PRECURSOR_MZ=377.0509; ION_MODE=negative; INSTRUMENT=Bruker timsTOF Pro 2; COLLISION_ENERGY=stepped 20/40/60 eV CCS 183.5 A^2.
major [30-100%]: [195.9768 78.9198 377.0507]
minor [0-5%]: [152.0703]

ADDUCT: [M-H]-
FORMULA: C17H19BrN2O3
SMILES: O=C(O)C1CCC(C(=O)N2CCc3ccc(Br)cc32)N1C1CC1
